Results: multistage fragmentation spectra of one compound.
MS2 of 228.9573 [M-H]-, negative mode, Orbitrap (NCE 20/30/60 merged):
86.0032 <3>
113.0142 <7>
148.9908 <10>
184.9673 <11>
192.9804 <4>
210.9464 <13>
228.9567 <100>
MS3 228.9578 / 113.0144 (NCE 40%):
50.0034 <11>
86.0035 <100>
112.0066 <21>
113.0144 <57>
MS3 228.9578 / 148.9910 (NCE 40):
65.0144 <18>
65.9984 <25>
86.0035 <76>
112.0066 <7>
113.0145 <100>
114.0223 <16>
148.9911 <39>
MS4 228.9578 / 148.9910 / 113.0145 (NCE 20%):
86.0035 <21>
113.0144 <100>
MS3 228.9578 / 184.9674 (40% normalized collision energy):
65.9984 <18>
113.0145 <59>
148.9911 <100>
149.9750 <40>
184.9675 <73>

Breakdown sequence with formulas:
C8H3Cl2N2O2-, minus CH2Cl2O2 gives C7HN2-
C8H3Cl2N2O2-, minus CHClO2 gives C7H2ClN2-, minus ClH gives C7HN2-
C8H3Cl2N2O2-, minus CO2 gives C7H3Cl2N2-
What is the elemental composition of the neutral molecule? C8H4Cl2N2O2. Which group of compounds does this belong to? Organoheterocyclic compounds > Indoles and derivatives > Hydroxyindoles. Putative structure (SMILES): c1cc2c(N=O)c(O)[nH]c2c(Cl)c1Cl.
